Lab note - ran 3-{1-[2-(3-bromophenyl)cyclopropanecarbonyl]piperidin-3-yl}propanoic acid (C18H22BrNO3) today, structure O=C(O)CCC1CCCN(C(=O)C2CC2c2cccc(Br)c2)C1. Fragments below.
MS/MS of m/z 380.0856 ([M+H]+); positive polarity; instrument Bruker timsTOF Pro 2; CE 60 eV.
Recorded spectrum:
m=96.0817 h=0.233 / m=115.0554 h=0.394 / m=116.0629 h=0.643 / m=140.1074 h=0.071 / m=144.0577 h=1.000 / m=168.9657 h=0.024
CCS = 184.6
